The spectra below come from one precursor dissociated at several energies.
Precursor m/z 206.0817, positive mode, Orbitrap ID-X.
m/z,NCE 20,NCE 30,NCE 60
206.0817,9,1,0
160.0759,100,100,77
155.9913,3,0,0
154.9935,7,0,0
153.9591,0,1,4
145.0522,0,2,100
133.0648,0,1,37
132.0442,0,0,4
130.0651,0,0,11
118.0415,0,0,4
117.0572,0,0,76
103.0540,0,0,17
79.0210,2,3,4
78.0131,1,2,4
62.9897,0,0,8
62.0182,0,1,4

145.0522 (C9H7NO+) becomes the base peak at high energy, while 160.0759 (C10H10NO+) holds that role at low energy.
{"adduct": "[M+H]+", "fragments": "160.0759 C10H10NO+, 145.0522 C9H7NO+, 130.0651 C9H8N+, 117.0572 C8H7N+", "formula": "C11H11NO3", "class": "Indolyl carboxylic acids and derivatives", "name": "5-Methoxyindole-3-acetic acid", "smiles": "COc1ccc2[nH]cc(CC(=O)O)c2c1", "reported_from": "Solanum lycopersicum"}
